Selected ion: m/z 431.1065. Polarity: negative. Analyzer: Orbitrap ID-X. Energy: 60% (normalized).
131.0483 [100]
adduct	[M+Cl]-
neutral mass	396.1368
formula	C19H20N6O2S
smiles	Cn1nnnc1-c1cccc(NC(=O)CCC(=O)N2CCc3sccc3C2)c1
